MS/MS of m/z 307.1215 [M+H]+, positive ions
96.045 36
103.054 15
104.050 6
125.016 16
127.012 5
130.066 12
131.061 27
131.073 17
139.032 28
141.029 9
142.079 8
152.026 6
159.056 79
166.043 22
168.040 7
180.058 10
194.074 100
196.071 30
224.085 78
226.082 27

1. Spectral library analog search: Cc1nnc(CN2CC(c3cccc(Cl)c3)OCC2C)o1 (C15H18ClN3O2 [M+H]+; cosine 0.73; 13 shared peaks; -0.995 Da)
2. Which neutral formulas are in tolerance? C16H19ClN2O2 (+2.3 ppm), C14H15F5N2 (-4.3 ppm), C14H15FN4O3 (+4.6 ppm), C10H21ClF2N2O4 (-5.1 ppm); 44 CHNOPSFCl formulas within 10 ppm
3. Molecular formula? C16H19ClN2O2
4. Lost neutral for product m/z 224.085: C4H5NO
5. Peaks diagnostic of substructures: 125.016 = chlorobenzyl
6. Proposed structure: Cc1cnc(CN2CC(c3cccc(Cl)c3)OCC2C)o1
7. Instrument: Bruker timsTOF Pro 2
8. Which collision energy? 40 eV
9. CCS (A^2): 174.0
